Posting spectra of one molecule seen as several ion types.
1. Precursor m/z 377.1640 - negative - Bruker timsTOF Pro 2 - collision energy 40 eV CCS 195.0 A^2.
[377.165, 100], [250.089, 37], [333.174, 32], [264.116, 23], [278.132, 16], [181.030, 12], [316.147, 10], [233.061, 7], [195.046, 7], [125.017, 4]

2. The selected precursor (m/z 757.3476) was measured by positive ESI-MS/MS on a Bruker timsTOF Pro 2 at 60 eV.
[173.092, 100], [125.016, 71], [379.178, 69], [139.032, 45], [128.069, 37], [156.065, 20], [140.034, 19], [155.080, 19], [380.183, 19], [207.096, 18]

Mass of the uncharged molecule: 378.1713 from 377.1640 as [M-H]-; 378.1702 from 757.3476 as [2M+H]+.
{"formula": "C20H27ClN2O3", "fragments": "from the [2M+H]+ precursor, 379.178 C20H28ClN2O3+; 173.092 C7H13N2O3+; 139.032 C8H8Cl+; 128.069 C6H10NO2+; 125.016 C7H6Cl+", "smiles": "O=C(NC(c1cccc(Cl)c1)C1CCCCC1)C1CCC(C(=O)O)NC1"}
